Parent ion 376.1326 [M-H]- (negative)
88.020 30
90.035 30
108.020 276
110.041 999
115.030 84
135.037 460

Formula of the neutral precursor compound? C19H16FN7O. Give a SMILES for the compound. O=C(Nc1ccn(CCc2ccncc2)n1)c1cnn(-c2ccc(F)cc2)n1. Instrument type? Bruker timsTOF Pro 2. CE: 60 eV. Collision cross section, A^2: 201.4.
